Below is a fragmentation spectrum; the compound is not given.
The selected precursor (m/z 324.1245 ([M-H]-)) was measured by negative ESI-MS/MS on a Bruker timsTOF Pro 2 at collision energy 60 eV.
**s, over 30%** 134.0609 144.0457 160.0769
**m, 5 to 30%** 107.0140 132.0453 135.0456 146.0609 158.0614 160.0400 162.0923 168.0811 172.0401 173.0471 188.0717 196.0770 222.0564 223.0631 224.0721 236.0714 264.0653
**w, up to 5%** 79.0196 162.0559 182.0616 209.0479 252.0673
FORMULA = C19H19NO4
SMILES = CC1CCN(C(=O)c2ccc3c(c2)OCCO3)c2c(O)cccc21
